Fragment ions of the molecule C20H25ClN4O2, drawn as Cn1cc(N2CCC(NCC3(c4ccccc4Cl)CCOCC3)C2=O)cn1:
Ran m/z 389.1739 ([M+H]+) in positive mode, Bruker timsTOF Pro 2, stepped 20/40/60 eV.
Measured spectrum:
[110.0722]=0.21 C5H8N3+;[125.0160]=0.62 C7H6Cl+;[128.0628]=0.07 C10H8+;[129.0702]=0.08 C10H9+;[163.0317]=0.11 C10H8Cl+;[164.0825]=0.33 C8H10N3O+;[165.0473]=0.09 C10H10Cl+;[181.1091]=0.38 C8H13N4O+;[191.0630]=0.09 C12H12Cl+;[209.0735]=0.08 C12H14ClO+;[252.1156]=0.15 C14H19ClNO+;[389.1747]=1.00 C20H26ClN4O2+
Ion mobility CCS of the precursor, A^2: 194.6
